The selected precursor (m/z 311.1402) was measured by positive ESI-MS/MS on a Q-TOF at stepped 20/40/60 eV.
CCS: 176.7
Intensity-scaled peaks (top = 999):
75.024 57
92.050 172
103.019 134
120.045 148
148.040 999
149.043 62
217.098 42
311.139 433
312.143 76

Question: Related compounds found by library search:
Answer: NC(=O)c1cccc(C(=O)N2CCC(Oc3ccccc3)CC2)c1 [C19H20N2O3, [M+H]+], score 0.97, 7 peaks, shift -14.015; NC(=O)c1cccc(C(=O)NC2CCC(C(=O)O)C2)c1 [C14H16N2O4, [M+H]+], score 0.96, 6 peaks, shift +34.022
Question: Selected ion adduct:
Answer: [M+H]+
Question: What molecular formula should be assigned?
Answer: C18H18N2O3
Question: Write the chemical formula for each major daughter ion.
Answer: 148.040 C8H6NO2+, 120.045 C7H6NO+, 92.050 C6H6N+
Question: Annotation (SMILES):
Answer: NC(=O)c1cccc(C(=O)N2CCC(Oc3ccccc3)C2)c1
